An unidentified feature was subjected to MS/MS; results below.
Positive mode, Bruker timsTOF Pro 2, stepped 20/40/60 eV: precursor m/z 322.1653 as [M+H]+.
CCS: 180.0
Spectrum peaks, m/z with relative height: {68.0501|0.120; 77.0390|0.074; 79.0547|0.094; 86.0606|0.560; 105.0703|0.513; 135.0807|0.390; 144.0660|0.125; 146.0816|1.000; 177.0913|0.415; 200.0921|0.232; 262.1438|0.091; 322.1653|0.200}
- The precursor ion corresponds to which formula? C17H24NO5+
- State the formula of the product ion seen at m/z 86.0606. C4H8NO+
- Provide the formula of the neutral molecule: C17H23NO5
- Ring/double-bond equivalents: 7
- What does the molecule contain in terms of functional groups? ester, amide, alcohol, methoxy, benzene ring, pyrrolidine
- Connectivity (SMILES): COC(=O)C1CC(O)CN1C(=O)CCOc1cccc(C)c1C
- Which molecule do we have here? methyl (2S,4R)-1-[3-(2,3-dimethylphenoxy)propanoyl]-4-hydroxypyrrolidine-2-carboxylate
